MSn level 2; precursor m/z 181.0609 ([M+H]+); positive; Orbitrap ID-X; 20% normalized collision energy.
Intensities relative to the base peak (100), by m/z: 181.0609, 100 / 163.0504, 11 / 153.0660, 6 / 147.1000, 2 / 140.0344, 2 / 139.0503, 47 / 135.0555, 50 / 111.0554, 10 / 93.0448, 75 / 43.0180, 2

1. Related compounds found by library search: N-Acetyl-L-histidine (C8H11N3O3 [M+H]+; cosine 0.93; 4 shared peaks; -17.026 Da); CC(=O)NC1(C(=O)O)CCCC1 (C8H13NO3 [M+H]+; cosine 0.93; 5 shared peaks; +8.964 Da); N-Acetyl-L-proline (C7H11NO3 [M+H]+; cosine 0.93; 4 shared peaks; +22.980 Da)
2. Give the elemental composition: C8H8N2O3
3. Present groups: carboxylic acid, amide, pyridine
4. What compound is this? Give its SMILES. CC(=O)Nc1cccc(C(=O)O)n1
5. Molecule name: 6-Acetamidopicolinic acid
